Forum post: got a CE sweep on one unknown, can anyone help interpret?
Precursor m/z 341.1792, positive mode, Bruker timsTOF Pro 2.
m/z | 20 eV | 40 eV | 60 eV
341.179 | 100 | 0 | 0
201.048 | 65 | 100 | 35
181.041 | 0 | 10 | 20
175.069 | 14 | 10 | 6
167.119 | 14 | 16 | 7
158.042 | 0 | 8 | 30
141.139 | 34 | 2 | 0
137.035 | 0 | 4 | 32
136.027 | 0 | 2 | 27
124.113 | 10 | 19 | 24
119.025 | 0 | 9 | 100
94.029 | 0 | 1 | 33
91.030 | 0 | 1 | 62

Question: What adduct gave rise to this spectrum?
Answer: [M+H]+
Question: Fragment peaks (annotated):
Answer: 201.048 C8H7F2N2O2+, 181.041 C8H6FN2O2+, 175.069 C7H9F2N2O+, 158.042 C7H6F2NO+, 141.139 C8H17N2+, 137.035 C6H5N2O2+, 136.027 C6H4N2O2+, 124.113 C8H14N+
Question: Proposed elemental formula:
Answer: C16H22F2N4O2
Question: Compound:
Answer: 1-(1-cyclopropylpiperidin-4-yl)-3-[6-(2,2-difluoroethoxy)pyridin-2-yl]urea
Question: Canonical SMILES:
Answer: O=C(Nc1cccc(OCC(F)F)n1)NC1CCN(C2CC2)CC1
